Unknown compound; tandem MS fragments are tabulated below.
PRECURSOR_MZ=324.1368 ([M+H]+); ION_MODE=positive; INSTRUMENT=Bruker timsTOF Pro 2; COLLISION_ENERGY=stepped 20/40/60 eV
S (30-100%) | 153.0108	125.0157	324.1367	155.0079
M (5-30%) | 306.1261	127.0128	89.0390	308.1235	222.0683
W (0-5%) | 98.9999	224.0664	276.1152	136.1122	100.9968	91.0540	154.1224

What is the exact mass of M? 323.1288
Parent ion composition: C17H23ClNO3+
Which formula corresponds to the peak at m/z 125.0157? C7H6Cl+
Neutral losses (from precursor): H2O (water) to 306.1261
What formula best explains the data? C17H22ClNO3
What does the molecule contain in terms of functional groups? amide, alcohol, benzene ring, pyrrolidine, aryl chloride
2D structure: Cc1c(Cl)cccc1C(=O)N1CCCC1C1COCCC1O
